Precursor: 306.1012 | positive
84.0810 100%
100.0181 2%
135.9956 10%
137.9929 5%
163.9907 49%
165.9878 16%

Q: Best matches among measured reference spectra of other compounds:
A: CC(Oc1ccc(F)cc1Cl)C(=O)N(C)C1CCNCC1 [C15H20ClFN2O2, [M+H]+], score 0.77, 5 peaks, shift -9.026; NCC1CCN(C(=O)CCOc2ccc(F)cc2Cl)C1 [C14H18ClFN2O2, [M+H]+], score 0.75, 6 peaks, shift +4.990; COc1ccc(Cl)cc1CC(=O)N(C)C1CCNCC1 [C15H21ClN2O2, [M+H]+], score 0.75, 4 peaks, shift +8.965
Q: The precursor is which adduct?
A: [M+H]+
Q: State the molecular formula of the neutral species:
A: C15H16ClN3O2
Q: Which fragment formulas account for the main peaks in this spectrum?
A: 163.9907 C8H3ClNO+, 135.9956 C7H3ClN+, 84.0810 C5H10N+
Q: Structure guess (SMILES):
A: CN(C(=O)c1cc(C#N)ccc1Cl)C1CCCCNC1=O
Q: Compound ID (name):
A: 2-chloro-5-cyano-N-methyl-N-(2-oxoazepan-3-yl)benzamide
Q: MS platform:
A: Bruker timsTOF Pro 2
Q: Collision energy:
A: 40 eV
Q: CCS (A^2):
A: 170.7
